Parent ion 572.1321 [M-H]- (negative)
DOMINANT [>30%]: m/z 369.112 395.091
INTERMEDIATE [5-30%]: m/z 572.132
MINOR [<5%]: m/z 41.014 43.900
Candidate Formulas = C25H22F3N7O4S (-2.1 ppm), C15H27ClF3N7O11 (-2.7 ppm), C23H24FN9O4S2 (+3.0 ppm), C21H32ClF3N5O2PS2 (+3.2 ppm); 339 CHNOPSFCl formulas within 5 ppm
Formula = C25H22F3N7O4S
Class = Organonitrogen compounds / Amines
Smiles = CN(c1ccc(NC(=O)Nc2ccc(OC(F)(F)F)cc2)cc1)c1ccnc(Nc2cccc(S(N)(=O)=O)c2)n1
Instrument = Orbitrap ID-X
Collision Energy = NCE 15
